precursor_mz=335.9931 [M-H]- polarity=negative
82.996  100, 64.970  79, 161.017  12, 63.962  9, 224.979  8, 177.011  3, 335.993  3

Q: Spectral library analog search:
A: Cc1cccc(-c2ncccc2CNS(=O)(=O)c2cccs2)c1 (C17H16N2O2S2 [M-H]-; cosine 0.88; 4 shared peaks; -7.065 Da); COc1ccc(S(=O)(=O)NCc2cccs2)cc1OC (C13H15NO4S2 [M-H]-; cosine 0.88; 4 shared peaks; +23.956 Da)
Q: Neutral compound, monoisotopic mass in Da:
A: 336.9998
Q: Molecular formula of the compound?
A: C15H12ClNO2S2
Q: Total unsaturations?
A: 10
Q: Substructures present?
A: sulfonamide, benzene ring, thiophene, aryl chloride
Q: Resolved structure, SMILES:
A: O=S(=O)(NCc1cccs1)c1ccc(Cl)c2ccccc12
Q: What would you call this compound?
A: [(4-chloronaphthyl)sulfonyl](2-thienylmethyl)amine
Q: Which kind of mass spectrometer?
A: Orbitrap ID-X
Q: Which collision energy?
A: NCE 45
